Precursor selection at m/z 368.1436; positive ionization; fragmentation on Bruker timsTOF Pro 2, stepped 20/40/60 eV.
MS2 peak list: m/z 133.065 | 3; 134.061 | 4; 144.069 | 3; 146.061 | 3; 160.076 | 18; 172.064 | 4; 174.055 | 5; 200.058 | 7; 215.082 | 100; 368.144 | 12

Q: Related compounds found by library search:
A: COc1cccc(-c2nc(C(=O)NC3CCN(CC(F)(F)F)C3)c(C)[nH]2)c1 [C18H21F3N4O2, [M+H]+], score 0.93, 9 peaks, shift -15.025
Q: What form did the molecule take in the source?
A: [M+H]+
Q: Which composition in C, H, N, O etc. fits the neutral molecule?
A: C20H21N3O2S
Q: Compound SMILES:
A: COc1cccc(-c2nc(C(=O)N(C)c3cccc(SC)c3)c(C)[nH]2)c1
